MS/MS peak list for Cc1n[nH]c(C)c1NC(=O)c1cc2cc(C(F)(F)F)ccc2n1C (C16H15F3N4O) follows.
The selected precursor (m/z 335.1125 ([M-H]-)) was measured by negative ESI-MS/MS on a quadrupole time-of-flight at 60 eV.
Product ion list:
Tall, over 30% | 196.038, 136.052
Medium, 5 to 30% | 184.038, 178.044, 176.030, 158.041, 138.035
Short, up to 5% | 178.048
